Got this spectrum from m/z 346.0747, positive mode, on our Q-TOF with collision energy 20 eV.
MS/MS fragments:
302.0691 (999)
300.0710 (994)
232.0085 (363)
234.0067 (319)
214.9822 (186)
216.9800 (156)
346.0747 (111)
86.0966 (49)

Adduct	[M+H]+
Neutral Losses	CH2O2 (formic acid (or H2O + CO)) to 300.0710
Formula	C13H20BrN3O3
Smiles	CCC(C)C(NC(=O)c1[nH]nc(C(C)C)c1Br)C(=O)O
Name	(2S,3S)-2-{[4-bromo-3-(propan-2-yl)-1H-pyrazol-5-yl]formamido}-3-methylpentanoic acid
